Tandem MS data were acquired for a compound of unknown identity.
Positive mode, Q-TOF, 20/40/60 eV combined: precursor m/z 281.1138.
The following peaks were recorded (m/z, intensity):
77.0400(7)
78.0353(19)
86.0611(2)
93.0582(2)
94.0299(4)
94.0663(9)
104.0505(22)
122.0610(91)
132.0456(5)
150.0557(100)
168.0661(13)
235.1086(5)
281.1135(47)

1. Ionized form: [M+H]+
2. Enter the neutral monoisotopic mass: 280.1059
3. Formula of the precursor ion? C13H17N2O5+
4. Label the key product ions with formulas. 235.1086 C12H15N2O3+, 150.0557 C8H8NO2+, 132.0456 C8H6NO+, 122.0610 C7H8NO+, 104.0505 C7H6N+, 94.0663 C6H8N+, 94.0299 C5H4NO+, 78.0353 C5H4N+
5. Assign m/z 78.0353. C5H4N+
6. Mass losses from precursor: CH2O2 (formic acid (or H2O + CO)) to 235.1086
7. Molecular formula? C13H16N2O5
8. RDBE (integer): 7
9. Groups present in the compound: carboxylic acid; amide; pyridine; morpholine
10. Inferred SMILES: CCOc1cccnc1C(=O)N1CCOC(C(=O)O)C1
11. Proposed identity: 4-(3-ethoxypyridine-2-carbonyl)morpholine-2-carboxylic acid
